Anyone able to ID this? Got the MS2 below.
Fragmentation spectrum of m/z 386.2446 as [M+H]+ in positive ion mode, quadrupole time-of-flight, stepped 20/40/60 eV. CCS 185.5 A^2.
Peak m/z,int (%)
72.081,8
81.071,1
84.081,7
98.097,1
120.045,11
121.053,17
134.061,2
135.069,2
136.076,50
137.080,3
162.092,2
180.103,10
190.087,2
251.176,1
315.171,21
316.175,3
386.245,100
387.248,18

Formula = C22H31N3O3
Smiles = COc1ccccc1N1CC(C(=O)N2CCC(C)(N3CCCC3)CC2)CC1=O
